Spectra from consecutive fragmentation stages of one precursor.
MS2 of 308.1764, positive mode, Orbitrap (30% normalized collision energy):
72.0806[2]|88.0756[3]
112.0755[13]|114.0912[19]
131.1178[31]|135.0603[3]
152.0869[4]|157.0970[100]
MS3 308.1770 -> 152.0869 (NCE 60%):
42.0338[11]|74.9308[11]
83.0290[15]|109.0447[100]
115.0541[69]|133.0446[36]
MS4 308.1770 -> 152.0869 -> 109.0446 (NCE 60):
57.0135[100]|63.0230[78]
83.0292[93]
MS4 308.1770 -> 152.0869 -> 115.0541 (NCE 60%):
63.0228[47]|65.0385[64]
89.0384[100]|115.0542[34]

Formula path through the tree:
C16H23FN3O2+ -(C7H12N2O2)-> C9H11FN+ -(C2H5N)-> C7H6F+
C16H23FN3O2+ -(C7H12N2O2)-> C9H11FN+ -(FH4N)-> C9H7+
{"adduct": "[M+H]+", "formula": "C16H22FN3O2", "smiles": "CN1CCOC(CNC(=O)NC2CC2c2cccc(F)c2)C1"}
